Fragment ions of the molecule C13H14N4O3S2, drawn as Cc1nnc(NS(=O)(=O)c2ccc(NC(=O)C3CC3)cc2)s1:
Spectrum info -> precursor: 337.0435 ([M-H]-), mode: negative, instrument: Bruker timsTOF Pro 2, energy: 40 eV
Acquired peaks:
peak,m/z,Intensity [%]
1,103.969,7
2,113.006,4
3,159.069,13
4,160.077,23
5,175.065,2
6,185.072,2
7,195.011,10
8,196.019,13
9,200.083,3
10,224.038,8
11,256.011,4
12,264.045,100
